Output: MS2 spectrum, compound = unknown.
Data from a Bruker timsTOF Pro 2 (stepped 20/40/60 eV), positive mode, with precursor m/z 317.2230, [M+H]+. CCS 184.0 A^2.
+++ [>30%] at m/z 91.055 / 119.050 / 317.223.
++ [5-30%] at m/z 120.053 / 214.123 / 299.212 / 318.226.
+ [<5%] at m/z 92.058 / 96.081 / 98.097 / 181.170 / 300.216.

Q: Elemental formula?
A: C19H28N2O2
Q: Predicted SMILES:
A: Cc1ccccc1C(=O)N1CCC(O)(CN2CCCCC2)CC1
Q: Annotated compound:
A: 1-(2-methylbenzoyl)-4-[(piperidin-1-yl)methyl]piperidin-4-ol
